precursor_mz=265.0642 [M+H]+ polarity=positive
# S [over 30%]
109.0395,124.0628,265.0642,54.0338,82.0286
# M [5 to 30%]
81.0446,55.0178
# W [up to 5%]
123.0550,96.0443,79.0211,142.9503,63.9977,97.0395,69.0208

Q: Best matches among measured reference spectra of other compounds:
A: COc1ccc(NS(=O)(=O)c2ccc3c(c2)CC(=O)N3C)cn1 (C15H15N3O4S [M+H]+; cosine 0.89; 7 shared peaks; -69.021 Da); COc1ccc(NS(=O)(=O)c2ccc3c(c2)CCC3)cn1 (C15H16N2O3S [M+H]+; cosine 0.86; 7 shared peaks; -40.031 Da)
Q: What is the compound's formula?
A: C12H12N2O3S
Q: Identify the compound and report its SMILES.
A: COc1ccc(NS(=O)(=O)c2ccccc2)cn1
Q: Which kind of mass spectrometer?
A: Orbitrap ID-X, MSn scans merged into one pseudo-MS2
Q: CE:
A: merged NCE 20/30/40/60
